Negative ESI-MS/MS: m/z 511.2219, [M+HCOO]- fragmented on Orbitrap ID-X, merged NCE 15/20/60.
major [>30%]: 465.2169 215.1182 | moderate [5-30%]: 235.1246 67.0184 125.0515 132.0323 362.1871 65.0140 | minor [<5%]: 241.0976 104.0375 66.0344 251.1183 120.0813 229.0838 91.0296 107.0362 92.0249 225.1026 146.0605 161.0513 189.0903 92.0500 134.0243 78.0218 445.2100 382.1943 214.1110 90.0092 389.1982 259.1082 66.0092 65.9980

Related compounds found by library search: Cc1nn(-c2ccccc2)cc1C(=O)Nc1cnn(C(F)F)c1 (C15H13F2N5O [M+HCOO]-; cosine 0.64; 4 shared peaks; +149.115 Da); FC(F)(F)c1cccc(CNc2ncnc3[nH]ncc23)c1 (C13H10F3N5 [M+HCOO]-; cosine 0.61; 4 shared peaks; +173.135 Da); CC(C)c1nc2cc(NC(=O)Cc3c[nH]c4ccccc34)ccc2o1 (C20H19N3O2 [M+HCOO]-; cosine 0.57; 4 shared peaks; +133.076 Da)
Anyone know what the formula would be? C23H27FN8O2
What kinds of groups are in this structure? amide; benzene ring; piperidine; aryl fluoride
Give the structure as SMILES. O=C(Nc1ccc(F)c(NC(=O)C2CCCCC2)c1)C1CCN(c2ccc3nnnn3n2)CC1
